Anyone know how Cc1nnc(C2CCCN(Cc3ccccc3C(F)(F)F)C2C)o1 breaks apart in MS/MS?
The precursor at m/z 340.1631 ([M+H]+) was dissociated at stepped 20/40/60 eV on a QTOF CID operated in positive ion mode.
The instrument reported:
s (> 30 %):
340.1654 159.0427
m (5–30 %):
139.0881 109.0459
w (≤ 5 %):
298.1536 283.1071 216.1005 165.1031 124.0880
